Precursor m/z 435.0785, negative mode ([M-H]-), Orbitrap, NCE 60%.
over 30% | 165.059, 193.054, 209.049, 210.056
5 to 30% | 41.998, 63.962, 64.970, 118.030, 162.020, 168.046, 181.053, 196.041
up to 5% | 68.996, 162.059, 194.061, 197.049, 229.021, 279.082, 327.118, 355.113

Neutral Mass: 436.0860
Precursor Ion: C20H20ClN2O5S-
Diagnostic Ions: 41.998 = cyanate
Formula: C20H21ClN2O5S
Rdbe: 11
Groups: carboxylic acid, amide, sulfonamide, benzene ring, aryl chloride
Smiles: O=C(Nc1ccccc1C(=O)O)c1cc(S(=O)(=O)N2CCCCCC2)ccc1Cl
